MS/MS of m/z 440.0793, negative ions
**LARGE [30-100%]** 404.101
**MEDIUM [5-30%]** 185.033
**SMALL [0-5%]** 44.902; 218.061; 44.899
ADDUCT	[M+Cl]-
FORMULA	C20H15F4N3O2
FRAGMENTS	185.033 C8H4F3N2-
SMILES	C(#N)c1ccc(NC(=O)C(C)(O)Cn2ccc3cc(F)ccc32)cc1C(F)(F)F
NAME	(R)-UT-155
INSTRUMENT	Orbitrap ID-X
COLLISION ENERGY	NCE 20%
